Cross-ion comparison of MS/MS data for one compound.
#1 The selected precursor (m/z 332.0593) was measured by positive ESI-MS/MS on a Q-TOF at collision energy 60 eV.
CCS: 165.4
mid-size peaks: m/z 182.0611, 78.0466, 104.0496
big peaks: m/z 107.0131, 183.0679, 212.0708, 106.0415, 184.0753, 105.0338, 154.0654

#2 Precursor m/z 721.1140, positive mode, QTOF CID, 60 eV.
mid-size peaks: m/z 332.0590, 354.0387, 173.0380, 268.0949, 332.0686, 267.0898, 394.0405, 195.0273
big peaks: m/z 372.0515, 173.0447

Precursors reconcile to 349.0626 from 332.0593 as [M+H-H2O]+, 349.0624 from 721.1140 as [2M+Na]+.
{"formula": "C16H15NO6S", "fragments": "from the [2M+Na]+ precursor, 372.0515 C16H15NNaO6S+", "smiles": "Cc1cccc(NS(=O)(=O)c2cccc3c2OCCO3)c1C(=O)O"}
